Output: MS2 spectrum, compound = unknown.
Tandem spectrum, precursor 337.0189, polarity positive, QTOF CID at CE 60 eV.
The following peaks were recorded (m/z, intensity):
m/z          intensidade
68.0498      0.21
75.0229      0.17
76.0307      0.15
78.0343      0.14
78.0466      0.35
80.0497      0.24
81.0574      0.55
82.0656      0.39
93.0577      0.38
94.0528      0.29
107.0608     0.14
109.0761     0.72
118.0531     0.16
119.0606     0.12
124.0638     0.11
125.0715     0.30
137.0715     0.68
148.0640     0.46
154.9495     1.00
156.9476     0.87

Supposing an [M+H]+ ion, M works out to 337.0189 - 1.0073 = 336.0116 Da.
Elemental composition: C14H13BrN2O3, +2.0 ppm, RDBE 9.
Which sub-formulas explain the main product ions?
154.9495 C6H4Br+, loss of C8H10N2O3
148.0640 C8H8N2O+, loss of C6H6BrO2
137.0715 C7H9N2O+, loss of C7H5BrO2
109.0761 C6H9N2+, loss of C8H5BrO3
81.0574 C5H7N+, loss of C9H7BrNO3
Substructures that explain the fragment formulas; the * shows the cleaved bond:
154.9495 *c1ccc(Br)cc1
What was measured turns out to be c1cc(Br)ccc1OCC(=O)Nc1cccn(C)c1=O, i.e. C14H13BrN2O3.
